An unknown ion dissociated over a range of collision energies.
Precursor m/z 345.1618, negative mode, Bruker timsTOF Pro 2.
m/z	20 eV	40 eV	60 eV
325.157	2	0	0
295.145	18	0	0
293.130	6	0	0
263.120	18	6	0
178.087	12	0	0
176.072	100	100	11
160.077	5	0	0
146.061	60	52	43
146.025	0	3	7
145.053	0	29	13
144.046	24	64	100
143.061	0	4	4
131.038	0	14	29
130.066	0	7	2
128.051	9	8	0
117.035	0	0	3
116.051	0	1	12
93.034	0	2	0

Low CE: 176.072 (C10H10NO2-) most intense. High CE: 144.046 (C9H6NO-) most intense.
{"adduct": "[M-H]-", "fragments": "295.145 C18H19N2O2-, 263.120 C17H15N2O-, 178.087 C10H12NO2-, 176.072 C10H10NO2-, 146.061 C9H8NO-, 145.053 C9H7NO-, 144.046 C9H6NO-, 116.051 C8H6N-", "formula": "C19H23FN2O3", "smiles": "c1ccc(C(C)(OC)C(=O)NCC(CO)Cc2cccnc2)c(F)c1"}
